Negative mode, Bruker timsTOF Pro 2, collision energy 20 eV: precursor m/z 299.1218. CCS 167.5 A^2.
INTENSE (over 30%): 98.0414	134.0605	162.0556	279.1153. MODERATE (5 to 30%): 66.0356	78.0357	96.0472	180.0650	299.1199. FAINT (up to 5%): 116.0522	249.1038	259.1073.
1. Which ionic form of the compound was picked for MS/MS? [M-H]-
2. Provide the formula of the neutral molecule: C14H18F2N2O3
3. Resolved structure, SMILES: COc1cccc(CNC(=O)N2CC(F)(F)CC2CO)c1
4. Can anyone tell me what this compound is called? 4,4-difluoro-2-(hydroxymethyl)-N-[(3-methoxyphenyl)methyl]pyrrolidine-1-carboxamide
